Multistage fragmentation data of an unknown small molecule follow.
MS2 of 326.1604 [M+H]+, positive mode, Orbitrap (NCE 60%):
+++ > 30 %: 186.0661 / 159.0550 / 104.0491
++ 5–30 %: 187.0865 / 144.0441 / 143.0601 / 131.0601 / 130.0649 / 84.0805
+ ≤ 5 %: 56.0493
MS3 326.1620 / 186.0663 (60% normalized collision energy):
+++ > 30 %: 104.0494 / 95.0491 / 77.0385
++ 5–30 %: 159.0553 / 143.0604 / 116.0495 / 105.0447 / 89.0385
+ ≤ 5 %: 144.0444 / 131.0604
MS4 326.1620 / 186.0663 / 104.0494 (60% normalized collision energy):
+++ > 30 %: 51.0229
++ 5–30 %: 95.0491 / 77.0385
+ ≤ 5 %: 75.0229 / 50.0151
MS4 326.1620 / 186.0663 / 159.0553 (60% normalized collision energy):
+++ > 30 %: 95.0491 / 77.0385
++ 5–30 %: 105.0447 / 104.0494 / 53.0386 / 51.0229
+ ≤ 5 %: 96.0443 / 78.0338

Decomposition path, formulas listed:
C17H20N5O2+, minus C7H12N2O gives C10H8N3O+, minus C3H2N2O gives C7H6N+
C17H20N5O2+, minus C7H12N2O gives C10H8N3O+, minus CHN gives C9H7N2O+
Q: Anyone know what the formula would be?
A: C17H19N5O2
Q: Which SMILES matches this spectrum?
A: Cc1ccc(-n2cnnc2)c(C(=O)N2CCN(C3CC3)C(=O)C2)c1
